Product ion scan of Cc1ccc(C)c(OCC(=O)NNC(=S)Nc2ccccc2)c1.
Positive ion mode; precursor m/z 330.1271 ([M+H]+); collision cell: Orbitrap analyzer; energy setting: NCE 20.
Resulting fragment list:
LESS ABUNDANT [5-30%]:
94.0650 [C6H8N+]	123.0803 [C8H11O+]	135.0804 [C9H11O+]	163.0754 [C10H11O2+]	330.1286 [C17H20N3O2S+]
ABUNDANT [above 30% of base peak]:
73.0395 [C2H5N2O+]	177.1023 [C10H13N2O+]	195.1128 [C10H15N2O2+]
